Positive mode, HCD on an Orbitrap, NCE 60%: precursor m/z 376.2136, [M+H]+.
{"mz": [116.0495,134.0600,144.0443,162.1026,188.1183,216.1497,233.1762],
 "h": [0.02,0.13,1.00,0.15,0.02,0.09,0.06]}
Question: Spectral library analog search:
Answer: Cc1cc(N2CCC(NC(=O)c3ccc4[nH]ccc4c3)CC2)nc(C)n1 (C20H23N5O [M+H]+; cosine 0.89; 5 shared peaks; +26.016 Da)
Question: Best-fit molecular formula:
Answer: C22H25N5O
Question: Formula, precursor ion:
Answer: C22H26N5O+
Question: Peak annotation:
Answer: 233.1762 C13H21N4+; 216.1497 C13H18N3+; 162.1026 C9H12N3+; 144.0443 C9H6NO+
Question: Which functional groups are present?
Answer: amide, benzene ring, indole, piperidine
Question: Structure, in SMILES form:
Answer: O=C(NC1CCN(c2cc3c(nn2)CCCC3)CC1)c1cccc2[nH]ccc12
